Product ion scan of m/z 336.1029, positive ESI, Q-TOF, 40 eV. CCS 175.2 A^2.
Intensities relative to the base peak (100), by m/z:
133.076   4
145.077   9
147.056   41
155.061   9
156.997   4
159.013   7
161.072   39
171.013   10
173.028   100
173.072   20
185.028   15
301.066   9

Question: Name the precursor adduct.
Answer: [M+H]+
Question: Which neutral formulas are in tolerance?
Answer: C15H15ClFN5O (+2.1 ppm), C10H15F2N7O2S (-5.9 ppm), C12H21ClF3NO2S (+6.7 ppm), C10H18ClN7O2S (+7.5 ppm), C14H23Cl2N3S (-10.0 ppm); 76 CHNOPSFCl formulas within 10 ppm
Question: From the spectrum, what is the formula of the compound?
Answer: C15H15ClFN5O
Question: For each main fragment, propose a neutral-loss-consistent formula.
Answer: 173.072 C10H9N2O+, 173.028 C7H7ClFN2+, 147.056 C8H7N2O+
Question: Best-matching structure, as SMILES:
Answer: c1c(Cl)cnc(N2CCN(c3ncccc3C(N)=O)CC2)c1F
